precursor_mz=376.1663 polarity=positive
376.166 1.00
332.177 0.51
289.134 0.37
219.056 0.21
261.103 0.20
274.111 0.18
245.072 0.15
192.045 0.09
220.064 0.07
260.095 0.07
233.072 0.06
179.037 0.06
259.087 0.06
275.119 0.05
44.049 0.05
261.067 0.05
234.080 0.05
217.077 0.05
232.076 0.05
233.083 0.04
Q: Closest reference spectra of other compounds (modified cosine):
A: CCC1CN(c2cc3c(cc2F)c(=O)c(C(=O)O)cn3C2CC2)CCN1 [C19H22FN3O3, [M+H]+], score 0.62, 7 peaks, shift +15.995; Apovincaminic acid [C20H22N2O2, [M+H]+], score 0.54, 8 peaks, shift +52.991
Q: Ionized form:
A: [M+H]+
Q: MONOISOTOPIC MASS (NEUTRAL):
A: 375.1594
Q: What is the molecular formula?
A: C19H22FN3O4
Q: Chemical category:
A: Quinoline carboxylic acids
Q: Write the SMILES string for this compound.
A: COc1c(N2CCNC(C)C2)c(F)cc2c(=O)c(C(=O)O)cn(C3CC3)c12
Q: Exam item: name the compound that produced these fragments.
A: Gatifloxacin
Q: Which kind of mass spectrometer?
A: Orbitrap ID-X
Q: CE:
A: stepped or merged NCE 20/30/60
